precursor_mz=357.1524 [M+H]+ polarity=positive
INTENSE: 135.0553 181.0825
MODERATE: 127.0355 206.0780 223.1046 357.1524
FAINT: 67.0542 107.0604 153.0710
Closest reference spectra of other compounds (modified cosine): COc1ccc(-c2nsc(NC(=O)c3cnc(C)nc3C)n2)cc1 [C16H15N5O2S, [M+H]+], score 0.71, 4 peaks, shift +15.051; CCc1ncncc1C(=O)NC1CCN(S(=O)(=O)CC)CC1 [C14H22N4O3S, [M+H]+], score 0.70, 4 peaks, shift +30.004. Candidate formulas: C19H18F2N4O (+0.7 ppm), C9H16F4N10O (+1.8 ppm), C8H21ClF4N8O (-3.3 ppm), C15H25N4O2PS (+4.3 ppm); 36 CHNOPSFCl formulas within 5 ppm. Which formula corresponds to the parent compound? C19H18F2N4O. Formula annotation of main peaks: 223.1046 C12H13F2N2+, 181.0825 C11H11F2+, 135.0553 C7H7N2O+, 127.0355 C7H5F2+. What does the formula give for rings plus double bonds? 12. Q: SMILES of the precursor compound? n1oc(CCc2cnccn2)nc1C1(c2ccc(F)cc2F)CCCC1. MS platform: Orbitrap ID-X. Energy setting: NCE 20.
